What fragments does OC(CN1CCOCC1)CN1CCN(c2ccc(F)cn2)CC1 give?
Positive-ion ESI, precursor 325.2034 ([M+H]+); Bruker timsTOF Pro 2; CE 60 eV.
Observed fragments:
# BIG PEAKS (30-100%)
100.0764 [C5H10NO+]	139.0675 [C7H8FN2+]	165.0830 [C9H10FN2+]
# MID-SIZE PEAKS (5-30%)
96.0252 [C5H3FN+]	123.0361 [C6H4FN2+]	137.0514 [C7H6FN2+]	144.1029 [C7H14NO2+]	150.0593 [C8H7FN2+]	164.0636 [C8H7FN3+]	179.0854
# SMALL PEAKS (0-5%)
82.0658 [C5H8N+]	112.0562	125.0513 [C6H6FN2+]	149.0517 [C8H6FN2+]	151.0670 [C8H8FN2+]	163.0676 [C9H8FN2+]
Collision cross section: 176.0
